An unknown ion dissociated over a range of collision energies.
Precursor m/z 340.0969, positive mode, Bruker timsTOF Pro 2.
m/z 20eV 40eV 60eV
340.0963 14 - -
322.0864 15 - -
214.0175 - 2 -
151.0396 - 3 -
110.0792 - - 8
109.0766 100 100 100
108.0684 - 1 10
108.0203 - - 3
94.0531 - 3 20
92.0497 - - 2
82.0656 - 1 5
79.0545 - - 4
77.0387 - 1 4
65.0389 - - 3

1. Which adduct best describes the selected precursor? [M+H]+
2. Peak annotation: 322.0864 C14H16N3O4S+; 109.0766 C6H9N2+; 108.0684 C6H8N2+; 94.0531 C5H6N2+
3. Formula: C14H17N3O5S
4. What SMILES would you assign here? CCc1cc(CNS(=O)(=O)c2ccc(OC)c(C(=O)O)c2)[nH]n1
